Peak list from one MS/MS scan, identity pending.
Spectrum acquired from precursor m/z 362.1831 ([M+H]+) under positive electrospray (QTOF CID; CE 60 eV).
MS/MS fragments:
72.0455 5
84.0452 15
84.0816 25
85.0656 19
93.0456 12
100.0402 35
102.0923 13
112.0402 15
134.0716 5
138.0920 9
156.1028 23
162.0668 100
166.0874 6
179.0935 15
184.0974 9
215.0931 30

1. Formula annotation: C17H23N5O4
2. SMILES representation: Cn1c(=O)n(C)c2nc(NC(=O)CCC(=O)N3CCCC3CO)ccc21
